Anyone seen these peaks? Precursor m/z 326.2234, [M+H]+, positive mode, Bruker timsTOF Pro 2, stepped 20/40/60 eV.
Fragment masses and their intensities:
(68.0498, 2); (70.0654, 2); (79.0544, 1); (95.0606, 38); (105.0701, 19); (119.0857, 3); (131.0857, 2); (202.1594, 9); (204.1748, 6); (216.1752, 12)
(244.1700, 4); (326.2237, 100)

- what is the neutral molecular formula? C20H27N3O
- Identity: 2-(4-methyl-1H-pyrazol-1-yl)-1-{4-[2-(4-methylphenyl)ethyl]piperidin-1-yl}ethan-1-one
- Structure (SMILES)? Cc1ccc(CCC2CCN(C(=O)Cn3cc(C)cn3)CC2)cc1
